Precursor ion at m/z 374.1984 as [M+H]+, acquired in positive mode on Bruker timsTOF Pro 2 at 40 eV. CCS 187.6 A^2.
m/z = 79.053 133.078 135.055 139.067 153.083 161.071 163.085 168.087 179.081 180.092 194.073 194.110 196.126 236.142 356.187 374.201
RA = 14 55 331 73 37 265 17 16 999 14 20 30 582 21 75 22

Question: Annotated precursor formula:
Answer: C19H25FN5O2+
Question: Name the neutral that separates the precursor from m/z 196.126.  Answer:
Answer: C9H10N2O2
Question: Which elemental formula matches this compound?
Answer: C19H24FN5O2
Question: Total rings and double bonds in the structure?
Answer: 10
Question: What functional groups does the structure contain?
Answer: amide, aniline nitrogen, pyridine, pyrazole, aryl fluoride
Question: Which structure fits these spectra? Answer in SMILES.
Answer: CC1Cc2c(C(=O)N3CCCN(c4cncc(F)c4)CC3)n[nH]c2C(C)O1
